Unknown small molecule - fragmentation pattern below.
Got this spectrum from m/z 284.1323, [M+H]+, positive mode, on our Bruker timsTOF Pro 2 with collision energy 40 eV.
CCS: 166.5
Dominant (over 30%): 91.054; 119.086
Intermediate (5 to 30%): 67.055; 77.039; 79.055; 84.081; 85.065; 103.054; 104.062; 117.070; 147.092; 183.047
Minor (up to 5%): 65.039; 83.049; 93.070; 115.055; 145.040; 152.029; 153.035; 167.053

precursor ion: C14H22NO3S+
fragments: 119.086 C9H11+, 117.070 C9H9+, 91.054 C7H7+
formula: C14H21NO3S
rdbe: 5
smiles: CC(C)c1ccc(S(=O)(=O)NCC2CCCO2)cc1
